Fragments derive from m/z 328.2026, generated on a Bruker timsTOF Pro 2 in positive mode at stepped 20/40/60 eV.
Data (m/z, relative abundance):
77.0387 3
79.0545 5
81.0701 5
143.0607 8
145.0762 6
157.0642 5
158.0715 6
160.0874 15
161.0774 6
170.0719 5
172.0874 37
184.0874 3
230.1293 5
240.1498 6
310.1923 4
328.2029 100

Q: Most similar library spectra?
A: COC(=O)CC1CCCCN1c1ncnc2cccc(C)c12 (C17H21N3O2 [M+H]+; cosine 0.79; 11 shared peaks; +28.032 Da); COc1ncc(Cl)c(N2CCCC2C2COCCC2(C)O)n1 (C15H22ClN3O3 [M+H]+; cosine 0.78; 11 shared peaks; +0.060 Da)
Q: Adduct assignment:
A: [M+H]+
Q: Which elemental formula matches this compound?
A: C19H25N3O2
Q: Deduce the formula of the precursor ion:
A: C19H26N3O2+
Q: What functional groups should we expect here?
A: alcohol; benzene ring; pyrrolidine; pyrimidine
Q: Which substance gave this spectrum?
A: 4-methyl-3-[1-(5-methylquinazolin-4-yl)pyrrolidin-2-yl]oxan-4-ol
Q: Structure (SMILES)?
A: Cc1cccc2ncnc(N3CCCC3C3COCCC3(C)O)c12
